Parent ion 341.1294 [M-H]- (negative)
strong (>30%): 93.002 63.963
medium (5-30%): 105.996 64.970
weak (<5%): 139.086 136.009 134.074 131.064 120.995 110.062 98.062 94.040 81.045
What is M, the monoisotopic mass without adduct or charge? 342.1362. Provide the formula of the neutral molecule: C14H22N4O4S. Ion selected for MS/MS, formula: C14H21N4O4S-. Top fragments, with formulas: 139.086 C7H11N2O-; 105.996 C2H4NO2S-; 93.002 C2H5O2S-; 64.970 HO2S-; 63.963 O2S-. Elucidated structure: CN1C(=O)CCC(CNS(=O)(=O)C2COC2)C1c1cnn(C)c1. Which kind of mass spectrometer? Bruker timsTOF Pro 2. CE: 60 eV. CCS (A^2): 181.2.
